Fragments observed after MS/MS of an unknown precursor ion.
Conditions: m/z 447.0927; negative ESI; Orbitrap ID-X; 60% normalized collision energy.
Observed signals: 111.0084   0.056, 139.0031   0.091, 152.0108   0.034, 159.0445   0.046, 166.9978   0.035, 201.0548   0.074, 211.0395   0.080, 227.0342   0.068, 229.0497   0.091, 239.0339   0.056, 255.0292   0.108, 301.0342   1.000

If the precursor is [M-H]-, then M = 447.0927 + 1.0073 = 448.1000 Da.
There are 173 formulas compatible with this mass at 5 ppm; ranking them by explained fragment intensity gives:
C21H19F2N2O5P 0.0 ppm, 100%
C19H21F4N2O2PS +0.5 ppm, 100%
C15H13FN10O6 -0.8 ppm, 100%
C21H20O11 -1.3 ppm, 100%
C22H19ClF2N2O4 -0.4 ppm, 98%
Equal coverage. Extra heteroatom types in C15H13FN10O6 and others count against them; C21H20O11 stands (-1.3 ppm, RDBE 12).
Taking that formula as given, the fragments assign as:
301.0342 C15H9O7-, loss of an anhydro-deoxyhexose (C6H10O4)
255.0292 C14H7O5-, loss of C7H12O6
239.0339 C14H7O4-, loss of C7H12O7
111.0084 C5H3O3-, loss of C16H16O8
Fragment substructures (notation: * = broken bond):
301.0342 *Oc1cc(O)c2c(=O)c(O)c(-c3ccc(O)cc3)oc2c1O
Spectrum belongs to Rhodionin (C21H20O11); structure given as CC1OC(Oc2cc(O)c3c(=O)c(O)c(-c4ccc(O)cc4)oc3c2O)C(O)C(O)C1O.
Metabolite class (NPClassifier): Shikimates and Phenylpropanoids; Flavonoids
Known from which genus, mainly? Rhodiola
